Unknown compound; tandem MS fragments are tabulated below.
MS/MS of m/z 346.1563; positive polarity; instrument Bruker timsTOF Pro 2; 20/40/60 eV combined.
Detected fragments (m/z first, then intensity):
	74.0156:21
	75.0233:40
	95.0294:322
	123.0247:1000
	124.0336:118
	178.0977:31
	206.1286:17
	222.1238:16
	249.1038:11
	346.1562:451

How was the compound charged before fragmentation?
[M+H]+
From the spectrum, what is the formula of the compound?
C18H20FN3O3
Candidate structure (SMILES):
CCc1ocnc1C(=O)N1CCCN(C(=O)c2ccc(F)cc2)CC1
